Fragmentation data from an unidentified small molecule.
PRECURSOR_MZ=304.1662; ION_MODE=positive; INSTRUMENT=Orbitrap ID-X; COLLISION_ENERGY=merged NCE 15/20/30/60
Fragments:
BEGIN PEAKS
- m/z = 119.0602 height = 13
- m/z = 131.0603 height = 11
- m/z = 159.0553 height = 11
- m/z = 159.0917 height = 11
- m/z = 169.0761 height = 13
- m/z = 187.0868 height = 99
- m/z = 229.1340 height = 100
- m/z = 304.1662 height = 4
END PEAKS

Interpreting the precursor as [M+H]+ gives M = 304.1662 - 1.0073, i.e. 303.1589 Da.
11 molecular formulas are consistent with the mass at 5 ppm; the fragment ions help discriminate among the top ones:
C8H23ClFN7O2 +1.1 ppm, 82%
C16H21N3O3 +2.1 ppm, 100%
C12H25F3NO2P +4.7 ppm, 82%
Preferred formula C16H21N3O3 -- +2.1 ppm, RDBE 8, strongest fragment support.
Taking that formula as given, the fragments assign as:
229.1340 C14H17N2O+, loss of C2H5NO2
187.0868 C11H11N2O+, loss of C5H11NO2
169.0761 C11H9N2+, loss of C5H13NO3
159.0917 C10H11N2+, loss of C6H11NO3
159.0553 C9H7N2O+, loss of C7H15NO2
131.0603 C8H7N2+, loss of C8H15NO3
119.0602 C7H7N2+, loss of C9H15NO3
Substructure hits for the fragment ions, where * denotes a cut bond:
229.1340 *CCCc1nc2ccccc2n(CCC)c1=O
187.0868 *c1nc2ccccc2n(CCC)c1=O
Class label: Diazanaphthalenes / Benzodiazines
Answer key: Bamaquimast (C16H21N3O3); SMILES CCCn1c(=O)c(CCCOC(=O)NC)nc2ccccc21
